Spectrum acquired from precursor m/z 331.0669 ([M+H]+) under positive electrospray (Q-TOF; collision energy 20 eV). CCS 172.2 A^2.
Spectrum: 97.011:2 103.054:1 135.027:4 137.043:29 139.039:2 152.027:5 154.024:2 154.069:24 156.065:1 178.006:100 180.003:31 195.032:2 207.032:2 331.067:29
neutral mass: 330.0594
precursor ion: C17H16ClN2OS+
fragments: 178.006 C9H5ClNO+; 154.069 C8H12NS+; 152.027 C8H7ClN+; 137.043 C8H9S+; 135.027 C8H7S+
formula: C17H15ClN2OS
rdbe: 11
groups: amide; benzene ring; indole; thiophene; aryl chloride
smiles: O=C(c1[nH]c2ccccc2c1Cl)N1CC(Cc2ccsc2)C1
